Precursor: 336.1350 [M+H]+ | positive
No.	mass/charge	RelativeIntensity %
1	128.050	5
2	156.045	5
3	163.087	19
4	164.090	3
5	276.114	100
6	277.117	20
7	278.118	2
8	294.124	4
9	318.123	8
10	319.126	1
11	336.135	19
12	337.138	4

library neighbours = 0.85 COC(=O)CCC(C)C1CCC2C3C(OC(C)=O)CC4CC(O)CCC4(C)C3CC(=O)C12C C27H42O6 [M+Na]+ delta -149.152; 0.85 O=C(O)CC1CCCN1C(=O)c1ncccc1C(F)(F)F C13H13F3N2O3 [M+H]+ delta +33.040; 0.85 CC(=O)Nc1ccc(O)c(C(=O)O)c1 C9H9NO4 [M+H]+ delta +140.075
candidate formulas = C19H17N3O3 (+2.2 ppm), C11H21F4N3O2S (-4.0 ppm), C7H17F4N9S (+4.0 ppm), C15H21F3NO2P (+4.5 ppm), C19H17F4N (-5.9 ppm); 60 CHNOPSFCl formulas within 10 ppm
formula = C19H17N3O3
smiles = c1(NC(=O)c2nccc3ccccc23)cc(OC)ccc1NC(C)=O
instrument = Bruker timsTOF Pro 2
collision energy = 20 eV
ccs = 171.5
